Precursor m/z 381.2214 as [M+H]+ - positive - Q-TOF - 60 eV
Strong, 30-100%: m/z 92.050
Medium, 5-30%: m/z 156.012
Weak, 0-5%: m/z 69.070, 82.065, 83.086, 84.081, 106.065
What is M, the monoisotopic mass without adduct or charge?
380.2134
Which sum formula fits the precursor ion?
C20H33N2O3S+
Which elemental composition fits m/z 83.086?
C6H11+
Loss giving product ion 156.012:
C14H27NO
Formula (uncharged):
C20H32N2O3S
Unsaturation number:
6
Identify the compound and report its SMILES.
c1(NC2CCCC(C(C)C)C2)cccc(S(=O)(=O)N2CCC(O)CC2)c1
